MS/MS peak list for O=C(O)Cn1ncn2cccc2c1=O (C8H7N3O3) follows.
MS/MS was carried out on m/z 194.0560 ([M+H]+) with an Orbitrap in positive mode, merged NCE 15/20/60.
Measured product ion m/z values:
56.049:5 58.065:14 94.028:79 148.051:100[C7H6N3O+] 176.046:12[C8H6N3O2+] 194.056:6[C8H8N3O3+]
